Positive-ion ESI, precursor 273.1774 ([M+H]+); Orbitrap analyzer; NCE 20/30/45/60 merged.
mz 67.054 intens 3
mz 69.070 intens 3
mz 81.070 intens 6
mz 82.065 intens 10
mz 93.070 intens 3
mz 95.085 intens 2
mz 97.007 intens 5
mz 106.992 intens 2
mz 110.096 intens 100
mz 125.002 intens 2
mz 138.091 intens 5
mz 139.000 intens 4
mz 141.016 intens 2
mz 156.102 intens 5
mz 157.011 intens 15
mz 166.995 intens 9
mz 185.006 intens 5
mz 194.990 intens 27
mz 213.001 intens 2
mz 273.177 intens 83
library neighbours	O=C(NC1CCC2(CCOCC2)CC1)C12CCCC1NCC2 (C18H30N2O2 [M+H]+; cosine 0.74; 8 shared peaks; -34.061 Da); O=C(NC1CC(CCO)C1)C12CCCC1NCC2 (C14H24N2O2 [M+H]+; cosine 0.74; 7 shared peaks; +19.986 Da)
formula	C14H22F2N2O
fragments	110.096 C7H12N+; 82.065 C5H8N+; 81.070 C6H9+
smiles	CC1(CNC(=O)C23CCCC2NCC3)CC(F)(F)C1
